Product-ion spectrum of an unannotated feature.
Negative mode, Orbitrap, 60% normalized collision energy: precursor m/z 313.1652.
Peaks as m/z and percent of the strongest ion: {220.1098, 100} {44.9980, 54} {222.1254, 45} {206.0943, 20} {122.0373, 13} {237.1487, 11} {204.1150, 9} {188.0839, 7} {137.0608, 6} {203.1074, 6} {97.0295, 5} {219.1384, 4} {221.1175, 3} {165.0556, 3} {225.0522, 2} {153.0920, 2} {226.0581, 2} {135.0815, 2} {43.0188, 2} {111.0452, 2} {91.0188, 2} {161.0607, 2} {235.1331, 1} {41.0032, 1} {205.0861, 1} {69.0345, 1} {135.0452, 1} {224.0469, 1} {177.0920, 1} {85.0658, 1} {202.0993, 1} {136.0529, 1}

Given [M+HCOO]-, one obtains M = 313.1652 - 44.9982 = 268.1670 Da.
Candidates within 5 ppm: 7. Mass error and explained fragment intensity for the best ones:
C10H25ClN4O2 +1.5 ppm, 87%
C15H24O4 -1.7 ppm, 93%
C9H25N4O3P +2.1 ppm, 92%
C8H21FN6O3 +4.0 ppm, 84%
C8H24N6O2S -4.3 ppm, 93%
Rather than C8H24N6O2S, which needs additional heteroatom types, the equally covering C15H24O4 is selected (-1.7 ppm, RDBE 4).
The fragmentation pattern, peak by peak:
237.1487 C14H21O3-, loss of C2H4O3
222.1254 C13H18O3-, loss of C3H7O3
220.1098 C13H16O3-, loss of C3H9O3
206.0943 C12H14O3-, loss of C4H11O3
122.0373 C7H6O2-, loss of C9H19O4
Which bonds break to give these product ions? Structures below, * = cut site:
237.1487 *C1(O)C(C)=CC(=O)C2C(C)(C)CC(O)CC21C
Top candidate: Ustusol b, C15H24O4, SMILES CC1=CC(=O)C2C(C)(C)CC(O)CC2(C)C1(O)CO
Which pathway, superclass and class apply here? Terpenoids; Sesquiterpenoids; Drimane sesquiterpenoids
